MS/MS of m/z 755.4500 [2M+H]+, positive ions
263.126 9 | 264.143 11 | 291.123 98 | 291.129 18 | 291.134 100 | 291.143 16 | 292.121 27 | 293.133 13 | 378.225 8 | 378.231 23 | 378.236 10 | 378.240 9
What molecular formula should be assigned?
C22H27N5O
Canonical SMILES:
CCN(Cc1ccc(C(=O)Nc2cccc(-c3n[nH]c(C)n3)c2)cc1)C(C)C
Compound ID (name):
4-{[ethyl(propan-2-yl)amino]methyl}-N-[3-(5-methyl-1H-1,2,4-triazol-3-yl)phenyl]benzamide
Which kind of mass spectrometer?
Bruker timsTOF Pro 2
CE:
60 eV
CCS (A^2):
288.6
